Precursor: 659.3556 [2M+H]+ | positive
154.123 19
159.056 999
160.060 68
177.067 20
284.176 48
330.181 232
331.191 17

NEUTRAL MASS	329.1739
FORMULA	C18H23N3O3
FRAGMENTS	330.181 C18H24N3O3+, 284.176 C17H22N3O+, 159.056 C9H7N2O+
SMILES	Cn1cnc2cc(C(=O)N3CCCC(C(C)(C)C(=O)O)C3)ccc21
NAME	2-methyl-2-[1-(1-methyl-1H-1,3-benzodiazole-5-carbonyl)piperidin-3-yl]propanoic acid
INSTRUMENT	Bruker timsTOF Pro 2
COLLISION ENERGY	60 eV
CCS	246.0
